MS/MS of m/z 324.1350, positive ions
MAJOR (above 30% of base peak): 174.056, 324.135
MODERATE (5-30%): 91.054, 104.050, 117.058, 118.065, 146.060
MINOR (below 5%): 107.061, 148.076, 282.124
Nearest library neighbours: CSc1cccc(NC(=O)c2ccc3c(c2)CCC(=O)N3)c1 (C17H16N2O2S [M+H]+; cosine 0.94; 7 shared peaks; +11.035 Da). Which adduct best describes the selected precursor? [M+H]+. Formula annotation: C18H17N3O3. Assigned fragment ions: 174.056 C10H8NO2+, 146.060 C9H8NO+, 118.065 C8H8N+, 117.058 C8H7N+, 91.054 C7H7+. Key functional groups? amide; lactam; benzene ring. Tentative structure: c1cc(NC(C)=O)ccc1NC(=O)c1ccc2c(c1)CCC(=O)N2. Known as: N-(4-acetamidophenyl)-2-oxo-1,2,3,4-tetrahydroquinoline-6-carboxamide. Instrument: Bruker timsTOF Pro 2. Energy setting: 20/40/60 eV combined. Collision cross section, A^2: 186.5.
